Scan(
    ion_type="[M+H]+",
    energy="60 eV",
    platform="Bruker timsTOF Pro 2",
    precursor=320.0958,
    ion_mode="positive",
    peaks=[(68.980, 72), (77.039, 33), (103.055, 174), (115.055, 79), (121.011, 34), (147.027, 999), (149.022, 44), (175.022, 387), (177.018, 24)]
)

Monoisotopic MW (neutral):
319.0878
Assign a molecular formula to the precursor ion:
C16H18NO4S+
Assigned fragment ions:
175.022 C10H7OS+, 147.027 C9H7S+, 77.039 C6H5+
State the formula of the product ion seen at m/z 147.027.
C9H7S+
What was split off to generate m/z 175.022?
C6H11NO3
Class-specific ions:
77.039 = phenyl
State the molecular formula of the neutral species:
C16H17NO4S
Unsaturation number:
9
Notes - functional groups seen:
carboxylic acid, amide, benzene ring, morpholine, thiophene
Top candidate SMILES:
Cc1c(C(=O)N2CCOC(CC(=O)O)C2)sc2ccccc12
Compound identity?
2-[4-(3-methyl-1-benzothiophene-2-carbonyl)morpholin-2-yl]acetic acid
